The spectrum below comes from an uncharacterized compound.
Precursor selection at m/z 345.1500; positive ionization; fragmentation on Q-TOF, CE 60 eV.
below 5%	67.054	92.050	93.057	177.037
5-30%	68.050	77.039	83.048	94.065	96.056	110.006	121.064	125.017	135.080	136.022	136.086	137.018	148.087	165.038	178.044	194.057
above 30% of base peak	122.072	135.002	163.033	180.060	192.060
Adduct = [M+H]+
Neutral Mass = 344.1419
Precursor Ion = C16H21N6OS+
Fragments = 192.060 C9H10N3S+; 180.060 C8H10N3S+; 163.033 C8H7N2S+; 137.018 C6H5N2S+; 136.086 C7H10N3+; 135.002 C6H3N2S+; 122.072 C6H8N3+; 83.048 C5H7O+
Formula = C16H20N6OS
Rdbe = 10
Groups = thiophene; pyrimidine
Smiles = CCc1nc(NCc2nnc(C3CCOCC3)[nH]2)c2ccsc2n1
